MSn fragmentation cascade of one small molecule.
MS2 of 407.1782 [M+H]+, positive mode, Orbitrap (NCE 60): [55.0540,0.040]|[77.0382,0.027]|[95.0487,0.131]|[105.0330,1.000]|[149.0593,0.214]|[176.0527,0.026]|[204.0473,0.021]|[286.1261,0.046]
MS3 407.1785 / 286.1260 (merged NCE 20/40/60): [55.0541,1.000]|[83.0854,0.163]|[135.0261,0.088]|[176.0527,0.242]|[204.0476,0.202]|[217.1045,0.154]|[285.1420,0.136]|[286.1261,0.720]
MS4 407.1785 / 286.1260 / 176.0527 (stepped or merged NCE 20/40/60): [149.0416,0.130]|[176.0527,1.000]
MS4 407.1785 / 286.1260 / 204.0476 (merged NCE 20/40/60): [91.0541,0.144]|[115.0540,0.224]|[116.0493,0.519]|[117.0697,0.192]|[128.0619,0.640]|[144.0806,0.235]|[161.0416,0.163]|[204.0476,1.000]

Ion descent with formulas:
C24H27N2O2S+, minus C7H7NO gives C17H20NOS+, minus C6H10 gives C11H10NOS+
{"formula": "C24H26N2O2S", "smiles": "O=C(N=c1scc(-c2ccc(C3CCCCC3)cc2)n1CCO)c1ccccc1"}
